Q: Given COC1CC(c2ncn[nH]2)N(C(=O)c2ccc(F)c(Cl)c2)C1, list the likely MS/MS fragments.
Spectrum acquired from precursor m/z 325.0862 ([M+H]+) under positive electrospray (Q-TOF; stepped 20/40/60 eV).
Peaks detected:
108.984 (7, C6H2Cl+), 120.056 (16, C6H6N3+), 128.991 (51, C6H3ClF+), 135.067 (3, C6H7N4+), 156.986 (100, C7H3ClFO+), 167.093 (3, C7H11N4O+), 230.038 (22, C10H10ClFNO2+), 293.060 (4, C13H11ClFN4O+), 325.087 (33, C14H15ClFN4O2+)
